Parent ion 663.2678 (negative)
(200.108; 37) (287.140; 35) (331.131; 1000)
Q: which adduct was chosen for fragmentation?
[2M-H]-
What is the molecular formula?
C17H20N2O5
What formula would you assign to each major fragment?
331.131 C17H19N2O5-, 287.140 C16H19N2O3-, 200.108 C13H14NO-
Groups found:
carboxylic acid; amide; benzene ring; pyrrolidine
Any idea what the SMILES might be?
CNC(=O)C12CCOCC1CN(C(=O)c1cccc(C(=O)O)c1)C2
Which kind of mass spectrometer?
Bruker timsTOF Pro 2
Energy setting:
40 eV
CCS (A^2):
253.1
